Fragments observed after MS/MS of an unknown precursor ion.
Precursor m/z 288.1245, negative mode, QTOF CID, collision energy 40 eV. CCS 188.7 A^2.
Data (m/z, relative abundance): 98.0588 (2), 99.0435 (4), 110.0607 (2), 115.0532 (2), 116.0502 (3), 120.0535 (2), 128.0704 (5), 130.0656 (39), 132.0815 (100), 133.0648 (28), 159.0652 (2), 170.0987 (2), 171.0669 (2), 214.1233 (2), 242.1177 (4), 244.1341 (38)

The [M-H]- assignment implies a neutral mass of 288.1245 + 1.0073 = 289.1318 Da.
Mass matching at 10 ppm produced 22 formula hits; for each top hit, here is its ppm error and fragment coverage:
C7H21FN5O4P +0.9 ppm, 98%
C9H19N7O2S -1.1 ppm, 98%
C16H19NO4 +1.3 ppm, 98%
C10H20N5O3P +4.8 ppm, 98%
Equal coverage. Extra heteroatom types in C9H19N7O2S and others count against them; C16H19NO4 stands (+1.3 ppm, RDBE 8).
Explained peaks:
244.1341 C15H18NO2-, loss of carbon dioxide (CO2)
242.1177 C15H16NO2-, loss of formic acid (or H2O + CO) (CH2O2)
133.0648 C9H9O-, loss of C7H9NO3
132.0815 C9H10N-, loss of C7H8O4
130.0656 C9H8N-, loss of C7H10O4
128.0704 C6H10NO2-, loss of C10H8O2
99.0435 C5H7O2-, loss of C11H11NO2
Proposed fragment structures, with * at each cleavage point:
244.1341 *c1cccc2c1CCN(C(=O)C1CCCOC1)C2
242.1177 *c1cccc2c1CCN(C(=O)C1CCCOC1)C2
132.0815 *c1cccc2c1CCN(*)C2
130.0656 *c1cccc2c1CCN(*)C2
Structure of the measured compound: 2-(oxane-3-carbonyl)-1,2,3,4-tetrahydroisoquinoline-5-carboxylic acid, C16H19NO4, O=C(O)c1cccc2c1CCN(C(=O)C1CCCOC1)C2.
